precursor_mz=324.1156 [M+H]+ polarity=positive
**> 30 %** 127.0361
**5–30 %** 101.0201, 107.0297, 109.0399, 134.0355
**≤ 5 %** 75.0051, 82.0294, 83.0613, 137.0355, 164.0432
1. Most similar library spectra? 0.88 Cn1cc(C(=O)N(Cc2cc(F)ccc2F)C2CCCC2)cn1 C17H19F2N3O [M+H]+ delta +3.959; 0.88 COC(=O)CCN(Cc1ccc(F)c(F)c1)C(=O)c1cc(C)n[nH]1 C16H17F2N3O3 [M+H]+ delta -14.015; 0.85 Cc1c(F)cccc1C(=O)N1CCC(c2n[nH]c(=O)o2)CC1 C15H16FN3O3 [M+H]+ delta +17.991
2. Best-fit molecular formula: C15H15F2N3O3
3. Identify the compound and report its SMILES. CC(CNC(=O)c1c(C(=O)O)cnn1C)c1cc(F)cc(F)c1
4. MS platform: Bruker timsTOF Pro 2
5. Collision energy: 60 eV
6. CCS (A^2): 171.4
